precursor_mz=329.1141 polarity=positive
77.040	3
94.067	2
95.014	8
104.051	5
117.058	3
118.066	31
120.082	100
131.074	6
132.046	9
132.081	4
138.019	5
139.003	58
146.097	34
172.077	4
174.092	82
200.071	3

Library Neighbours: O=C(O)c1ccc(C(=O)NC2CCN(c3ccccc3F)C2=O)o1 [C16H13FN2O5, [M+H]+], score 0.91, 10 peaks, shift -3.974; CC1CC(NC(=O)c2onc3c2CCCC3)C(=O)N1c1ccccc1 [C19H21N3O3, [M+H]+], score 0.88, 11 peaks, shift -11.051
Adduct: [M+H]+
Formula: C17H16N2O5
Fragments: 174.092 C11H12NO+, 139.003 C6H3O4+, 120.082 C8H10N+
Smiles: CC1CC(NC(=O)c2ccc(C(=O)O)o2)C(=O)N1c1ccccc1
Name: 5-[(5-methyl-2-oxo-1-phenylpyrrolidin-3-yl)carbamoyl]furan-2-carboxylic acid
Instrument: Bruker timsTOF Pro 2
Collision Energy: 40 eV
Ccs: 178.6
